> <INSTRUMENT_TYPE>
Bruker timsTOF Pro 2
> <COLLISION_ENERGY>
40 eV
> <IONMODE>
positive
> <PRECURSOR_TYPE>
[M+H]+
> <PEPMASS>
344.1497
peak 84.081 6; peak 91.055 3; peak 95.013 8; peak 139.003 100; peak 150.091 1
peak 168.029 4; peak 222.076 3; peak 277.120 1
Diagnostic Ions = 84.081 = tetrahydropyridinium (piperidine type)
Formula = C19H21NO5
Rdbe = 10
Smiles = Cc1cccc(C)c1OC1CCN(C(=O)c2ccc(C(=O)O)o2)CC1
Name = 5-[4-(2,6-dimethylphenoxy)piperidine-1-carbonyl]furan-2-carboxylic acid
